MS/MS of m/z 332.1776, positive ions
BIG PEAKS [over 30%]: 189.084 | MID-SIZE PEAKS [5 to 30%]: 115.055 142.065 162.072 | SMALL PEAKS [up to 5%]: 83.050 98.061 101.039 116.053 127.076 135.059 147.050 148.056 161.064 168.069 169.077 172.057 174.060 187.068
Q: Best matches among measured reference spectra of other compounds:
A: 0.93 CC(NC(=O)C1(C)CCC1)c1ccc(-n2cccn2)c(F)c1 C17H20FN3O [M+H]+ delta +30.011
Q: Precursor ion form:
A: [M+H]+
Q: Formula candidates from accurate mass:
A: C18H22FN3O2 (+2.2 ppm), C16H27FNO3P (-2.8 ppm), C14H28ClF2NO3 (-6.8 ppm); 36 CHNOPSFCl formulas within 10 ppm
Q: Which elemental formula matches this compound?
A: C18H22FN3O2
Q: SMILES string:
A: c1cnn(-c2ccc(C(C)NC(=O)C3(COCC)CC3)cc2F)c1
Q: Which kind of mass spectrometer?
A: Bruker timsTOF Pro 2
Q: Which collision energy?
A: 20/40/60 eV combined
Q: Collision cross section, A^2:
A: 185.4
